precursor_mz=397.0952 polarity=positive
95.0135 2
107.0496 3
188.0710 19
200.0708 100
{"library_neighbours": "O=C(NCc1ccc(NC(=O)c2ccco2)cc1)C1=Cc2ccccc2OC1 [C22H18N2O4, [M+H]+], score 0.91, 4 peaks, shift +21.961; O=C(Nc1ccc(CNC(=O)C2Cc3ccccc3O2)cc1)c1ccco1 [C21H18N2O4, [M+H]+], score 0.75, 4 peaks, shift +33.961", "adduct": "[M+H]+", "candidate_formulas": "C21H17ClN2O4 (+0.6 ppm), C20H17N2O5P (+1.0 ppm), C19H13FN4O5 (+2.3 ppm), C19H22ClFN2S2 (-4.5 ppm), C14H21F5O3S2 (+6.8 ppm); 216 CHNOPSFCl formulas within 10 ppm", "formula": "C21H17ClN2O4", "fragments": "200.0708 C12H10NO2+; 188.0710 C11H10NO2+", "groups": "amide, benzene ring, furan, aryl chloride", "smiles": "O=C(Nc1ccc(CNC(=O)C2Cc3cc(Cl)ccc3O2)cc1)c1ccco1", "name": "5-chloro-N-{[4-(furan-2-amido)phenyl]methyl}-2,3-dihydro-1-benzofuran-2-carboxamide", "instrument": "Bruker timsTOF Pro 2", "collision_energy": "20 eV", "ccs": "189.0"}
